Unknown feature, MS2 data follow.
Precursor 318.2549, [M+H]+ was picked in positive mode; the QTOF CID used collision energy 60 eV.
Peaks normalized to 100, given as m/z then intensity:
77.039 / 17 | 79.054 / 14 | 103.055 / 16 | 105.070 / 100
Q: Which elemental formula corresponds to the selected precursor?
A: C19H32N3O+
Q: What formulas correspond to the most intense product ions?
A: 105.070 C8H9+; 103.055 C8H7+; 79.054 C6H7+; 77.039 C6H5+
Q: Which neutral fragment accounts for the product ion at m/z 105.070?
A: C11H23N3O
Q: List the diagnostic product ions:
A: 77.039 = phenyl
Q: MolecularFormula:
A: C19H31N3O
Q: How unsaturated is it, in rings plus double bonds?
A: 6
Q: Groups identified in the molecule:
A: tertiary amine, urea, benzene ring, piperidine
Q: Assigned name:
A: 3-methyl-1-({1-[(4-methylphenyl)methyl]piperidin-4-yl}methyl)-3-(propan-2-yl)urea
Q: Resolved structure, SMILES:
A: CC(C)N(C)C(=O)NCC1CCN(Cc2ccc(C)cc2)CC1
